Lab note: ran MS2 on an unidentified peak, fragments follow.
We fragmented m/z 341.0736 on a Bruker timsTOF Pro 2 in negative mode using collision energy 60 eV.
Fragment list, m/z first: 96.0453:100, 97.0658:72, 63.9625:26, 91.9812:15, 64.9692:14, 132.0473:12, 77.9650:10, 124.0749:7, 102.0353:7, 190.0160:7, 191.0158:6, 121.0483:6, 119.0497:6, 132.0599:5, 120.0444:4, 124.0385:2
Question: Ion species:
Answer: [M-H]-
Question: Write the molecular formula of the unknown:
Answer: C15H19ClN2O3S
Question: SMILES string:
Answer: c1(S(=O)(=O)N2CC(NC(=O)C3CCC3)C2)c(C)cccc1Cl
